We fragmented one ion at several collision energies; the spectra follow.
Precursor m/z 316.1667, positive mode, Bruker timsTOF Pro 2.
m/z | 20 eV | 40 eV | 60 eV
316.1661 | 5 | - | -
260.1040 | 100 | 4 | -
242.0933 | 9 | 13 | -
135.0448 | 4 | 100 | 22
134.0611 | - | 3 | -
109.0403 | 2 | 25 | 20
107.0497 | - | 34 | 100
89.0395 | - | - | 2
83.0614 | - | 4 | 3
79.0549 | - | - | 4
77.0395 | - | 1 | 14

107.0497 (C7H7O+) becomes the base peak at high energy, while 260.1040 (C13H14N3O3+) holds that role at low energy.
Which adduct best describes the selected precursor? [M+H]+
Which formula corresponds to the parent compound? C17H21N3O3
Enter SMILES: c1cc(CNC(=O)c2cn(C(C)(C)C)nc2C)ccc1C(=O)O
